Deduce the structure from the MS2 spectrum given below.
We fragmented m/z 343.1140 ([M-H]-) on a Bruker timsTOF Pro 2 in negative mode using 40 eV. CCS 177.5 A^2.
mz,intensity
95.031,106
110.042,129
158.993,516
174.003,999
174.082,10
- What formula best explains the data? C15H21FN2O4S
- Can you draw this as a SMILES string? CC1CN(C(=O)CCCNS(=O)(=O)c2ccc(F)cc2)CCO1
